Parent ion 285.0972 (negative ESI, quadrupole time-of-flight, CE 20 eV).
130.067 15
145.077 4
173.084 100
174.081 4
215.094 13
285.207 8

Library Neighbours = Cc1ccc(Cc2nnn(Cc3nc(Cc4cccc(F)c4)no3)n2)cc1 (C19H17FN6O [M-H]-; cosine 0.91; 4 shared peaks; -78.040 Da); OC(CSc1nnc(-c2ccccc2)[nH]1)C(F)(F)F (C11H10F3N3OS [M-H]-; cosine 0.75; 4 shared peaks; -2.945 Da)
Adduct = [M-H]-
Candidate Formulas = C8H19ClN4O5 (+0.3 ppm), C12H13F3N4O (+1.2 ppm), C10H18N6S2 (+3.6 ppm); 33 CHNOPSFCl formulas within 10 ppm
Formula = C12H13F3N4O
Groups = alcohol; benzene ring; trifluoromethyl
Smiles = Cc1ccc(Cc2nnn(CC(O)C(F)(F)F)n2)cc1
